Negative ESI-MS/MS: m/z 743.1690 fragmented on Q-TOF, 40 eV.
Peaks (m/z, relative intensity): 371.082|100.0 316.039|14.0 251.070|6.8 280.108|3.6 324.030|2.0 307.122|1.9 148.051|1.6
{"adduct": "[2M-H]-", "formula": "C17H16N4O4S", "precursor_ion": "C34H31N8O8S2-", "fragments": "371.082 C17H15N4O4S-", "smiles": "O=C(Nc1ccc2[nH]c(=O)[nH]c2c1)c1cccc(S(=O)(=O)NC2CC2)c1"}
